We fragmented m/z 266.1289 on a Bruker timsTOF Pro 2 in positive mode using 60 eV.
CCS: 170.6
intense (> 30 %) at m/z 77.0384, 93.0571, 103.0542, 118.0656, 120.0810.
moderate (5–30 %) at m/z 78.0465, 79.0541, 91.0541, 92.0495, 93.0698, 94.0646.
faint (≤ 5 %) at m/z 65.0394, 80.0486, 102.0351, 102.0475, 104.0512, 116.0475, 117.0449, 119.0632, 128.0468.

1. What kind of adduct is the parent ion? [M+H]+
2. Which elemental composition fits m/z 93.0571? C6H7N+
3. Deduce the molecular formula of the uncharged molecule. C16H15N3O
4. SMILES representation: CC(Nc1ccccc1)C(=O)Nc1cccc(C#N)c1
5. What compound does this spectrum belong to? N-(3-cyanophenyl)-2-(phenylamino)propanamide
